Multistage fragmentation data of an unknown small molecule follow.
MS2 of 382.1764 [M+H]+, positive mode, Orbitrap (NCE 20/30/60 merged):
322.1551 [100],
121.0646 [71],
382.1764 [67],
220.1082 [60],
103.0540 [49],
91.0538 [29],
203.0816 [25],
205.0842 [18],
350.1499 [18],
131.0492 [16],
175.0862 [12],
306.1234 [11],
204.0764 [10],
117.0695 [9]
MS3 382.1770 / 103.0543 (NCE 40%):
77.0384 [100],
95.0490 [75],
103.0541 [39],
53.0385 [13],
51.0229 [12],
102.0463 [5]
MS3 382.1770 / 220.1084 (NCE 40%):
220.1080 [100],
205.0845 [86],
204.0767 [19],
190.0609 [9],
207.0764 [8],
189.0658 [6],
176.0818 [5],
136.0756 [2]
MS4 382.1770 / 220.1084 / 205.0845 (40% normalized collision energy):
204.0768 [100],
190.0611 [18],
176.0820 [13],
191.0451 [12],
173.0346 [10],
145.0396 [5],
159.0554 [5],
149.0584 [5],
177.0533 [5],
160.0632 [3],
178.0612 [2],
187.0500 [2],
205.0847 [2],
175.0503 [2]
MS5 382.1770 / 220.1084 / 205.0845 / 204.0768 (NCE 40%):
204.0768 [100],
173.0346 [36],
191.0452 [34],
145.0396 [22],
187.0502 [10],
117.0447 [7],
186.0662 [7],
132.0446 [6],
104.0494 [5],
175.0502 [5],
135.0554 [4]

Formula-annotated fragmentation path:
C21H24N3O4+, minus C13H17N3O4 gives C8H7+
C21H24N3O4+, minus C10H10O2 gives C11H14N3O2+, minus CH3 gives C10H11N3O2+, minus H gives C10H10N3O2+
Q: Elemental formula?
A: C21H23N3O4
Q: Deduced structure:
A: C(Cc1ccccc1)(NC(=O)c1cc(C(C)C)nc2onc(C)c12)C(=O)OC
Q: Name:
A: EiM08-20111
